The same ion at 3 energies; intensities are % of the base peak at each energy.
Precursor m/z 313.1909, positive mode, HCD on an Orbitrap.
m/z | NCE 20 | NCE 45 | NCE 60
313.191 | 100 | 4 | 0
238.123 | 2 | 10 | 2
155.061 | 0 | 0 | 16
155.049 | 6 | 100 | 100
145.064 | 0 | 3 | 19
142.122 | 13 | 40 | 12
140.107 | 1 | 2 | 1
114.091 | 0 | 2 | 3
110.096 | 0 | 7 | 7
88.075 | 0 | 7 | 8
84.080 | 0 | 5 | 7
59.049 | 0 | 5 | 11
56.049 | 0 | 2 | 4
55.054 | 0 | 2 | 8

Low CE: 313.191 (C19H25N2O2+) most intense. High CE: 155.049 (C11H7O+) most intense.
Adduct: [M+H]+
Fragments: 238.123 C16H16NO+; 155.049 C11H7O+; 142.122 C8H16NO+; 59.049 C3H7O+
Formula: C19H24N2O2
Smiles: COCCN1CCC(NC(=O)c2ccc3ccccc3c2)CC1
